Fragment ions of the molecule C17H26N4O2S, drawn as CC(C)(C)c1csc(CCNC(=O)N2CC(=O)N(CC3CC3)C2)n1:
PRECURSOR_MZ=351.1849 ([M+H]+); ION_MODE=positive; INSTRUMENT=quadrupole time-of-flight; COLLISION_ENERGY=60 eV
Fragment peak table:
major (above 30% of base peak) at m/z 168.0851 [C9H14NS+],153.0614 [C8H11NS+],152.0537 [C8H10NS+].
moderate (5-30%) at m/z 211.0909 [C10H15N2OS+],155.0772 [C8H13NS+],140.0537 [C7H10NS+],138.0380 [C7H8NS+],112.0222 [C5H6NS+].
Collision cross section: 190.7
